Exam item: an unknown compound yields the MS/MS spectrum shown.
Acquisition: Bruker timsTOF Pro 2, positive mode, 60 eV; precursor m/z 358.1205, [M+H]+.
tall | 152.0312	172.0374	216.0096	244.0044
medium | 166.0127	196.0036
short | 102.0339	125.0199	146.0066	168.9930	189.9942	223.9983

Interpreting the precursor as [M+H]+ gives M = 358.1205 - 1.0073, i.e. 357.1132 Da.
At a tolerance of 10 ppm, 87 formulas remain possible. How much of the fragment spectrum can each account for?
C11H16FN9O2S +0.1 ppm, 100%
C11H13F6N7 -1.2 ppm, 100%
C16H18F3N3OS +2.7 ppm, 100%
The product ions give C16H18F3N3OS and C11H13F6N7 the same support; formula: C16H18F3N3OS (+2.7 ppm, RDBE 8).
Assigned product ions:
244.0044 C10H5F3NOS+, loss of C6H14N2
216.0096 C9H5F3NS+, loss of C7H14N2O
Parts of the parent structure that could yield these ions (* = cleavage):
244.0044 *C(=O)c1sc2nc(C(F)(F)F)ccc2c1C
216.0096 *c1sc2nc(C(F)(F)F)ccc2c1C
So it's CNCC1CCN(C(=O)c2sc3nc(C(F)(F)F)ccc3c2C)C1, which fits C16H18F3N3OS.
